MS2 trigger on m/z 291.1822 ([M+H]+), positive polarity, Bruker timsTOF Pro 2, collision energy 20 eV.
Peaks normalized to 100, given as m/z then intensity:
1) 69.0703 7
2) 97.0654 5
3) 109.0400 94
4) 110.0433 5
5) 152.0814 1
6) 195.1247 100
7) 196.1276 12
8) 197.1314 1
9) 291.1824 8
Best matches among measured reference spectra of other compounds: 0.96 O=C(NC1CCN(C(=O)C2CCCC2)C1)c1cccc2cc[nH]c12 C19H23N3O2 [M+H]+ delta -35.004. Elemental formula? C15H22N4O2. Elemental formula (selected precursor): C15H23N4O2+. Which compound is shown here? 1-cyclopentanecarbonyl-4-(1-methyl-1H-pyrazole-4-carbonyl)piperazine. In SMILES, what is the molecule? Cn1cc(C(=O)N2CCN(C(=O)C3CCCC3)CC2)cn1.
